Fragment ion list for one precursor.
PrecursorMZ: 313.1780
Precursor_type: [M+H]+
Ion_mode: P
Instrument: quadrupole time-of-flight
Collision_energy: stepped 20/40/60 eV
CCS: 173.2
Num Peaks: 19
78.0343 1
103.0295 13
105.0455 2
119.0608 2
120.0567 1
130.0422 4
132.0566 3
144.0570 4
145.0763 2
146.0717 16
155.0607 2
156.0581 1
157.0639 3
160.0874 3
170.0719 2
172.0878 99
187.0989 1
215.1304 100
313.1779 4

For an [M+H]+ ion, the uncharged species has mass 313.1780 - 1.0073 = 312.1707 Da.
Formula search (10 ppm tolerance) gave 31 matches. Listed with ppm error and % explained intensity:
C13H21FN6O2 -0.9 ppm, 61%
C16H20N6O +2.8 ppm, 100%
C20H24O3 -5.8 ppm, 53%
Result: C16H20N6O explains the most MS/MS signal at +2.8 ppm, RDBE 10.
MS2 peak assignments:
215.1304 C12H15N4+, loss of C4H6N2O
172.0878 C10H10N3+, loss of C6H11N3O
146.0717 C8H8N3+, loss of C8H13N3O
144.0570 C8H6N3+, loss of C8H15N3O
132.0566 C7H6N3+, loss of C9H15N3O
130.0422 C7H4N3+, loss of C9H17N3O
103.0295 C6H3N2+, loss of C10H18N4O
Fragment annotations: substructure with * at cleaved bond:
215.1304 *CN1CCCN(c2ncccc2C#N)CC1
103.0295 *c1ncccc1C#N
All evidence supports C16H20N6O with the connectivity CCc1nnc(CN2CCCN(c3ncccc3C#N)CC2)o1.
